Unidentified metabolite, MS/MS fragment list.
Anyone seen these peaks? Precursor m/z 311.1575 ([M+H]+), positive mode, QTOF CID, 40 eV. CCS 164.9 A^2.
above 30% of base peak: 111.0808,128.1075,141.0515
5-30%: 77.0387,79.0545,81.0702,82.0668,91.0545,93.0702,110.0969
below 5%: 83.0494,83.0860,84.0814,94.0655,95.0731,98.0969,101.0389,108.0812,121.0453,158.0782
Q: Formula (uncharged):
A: C16H20F2N2O2
Q: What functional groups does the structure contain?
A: urea, benzene ring, aryl fluoride
Q: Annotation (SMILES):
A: O=C(NCCc1cccc(F)c1F)NC1CC12CCOCC2
Q: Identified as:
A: 1-[2-(2,3-difluorophenyl)ethyl]-3-{6-oxaspiro[2.5]octan-1-yl}urea
